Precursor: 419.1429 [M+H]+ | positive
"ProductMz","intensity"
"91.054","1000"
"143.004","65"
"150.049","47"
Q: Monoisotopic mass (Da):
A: 418.1351
Q: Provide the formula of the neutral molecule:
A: C24H22N2O3S
Q: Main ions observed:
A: 143.004 C5H5NO2S+; 91.054 C7H7+
Q: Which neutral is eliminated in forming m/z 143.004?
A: C19H18NO
Q: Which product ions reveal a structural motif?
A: 91.054 = benzyl/tropylium
Q: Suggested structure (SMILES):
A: O=C(CN1C(=O)CSc2ccccc21)NCc1ccc(OCc2ccccc2)cc1
Q: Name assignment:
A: N-{[4-(benzyloxy)phenyl]methyl}-2-(3-oxo-3,4-dihydro-2H-1,4-benzothiazin-4-yl)acetamide
Q: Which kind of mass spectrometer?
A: Bruker timsTOF Pro 2
Q: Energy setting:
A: 60 eV
Q: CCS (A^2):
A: 198.9
